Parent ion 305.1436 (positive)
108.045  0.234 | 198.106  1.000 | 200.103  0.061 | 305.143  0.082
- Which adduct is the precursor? [M+H]+
- Possible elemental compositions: C16H26Cl2O (+0.8 ppm), C15H20N4OS (+1.8 ppm), C12H18F6N2 (-3.6 ppm), C7H16F4N8O (-6.6 ppm); 31 CHNOPSFCl formulas within 10 ppm
- Give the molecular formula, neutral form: C15H20N4OS
- What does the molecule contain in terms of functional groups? amide, tertiary amine, piperazine, thiazole
- Propose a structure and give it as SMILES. Cc1nc(CN2CCN(C(=O)c3c[nH]cc3C)CC2)cs1
- Which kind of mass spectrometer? Bruker timsTOF Pro 2
- CE: 20 eV
- Collision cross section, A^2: 175.0
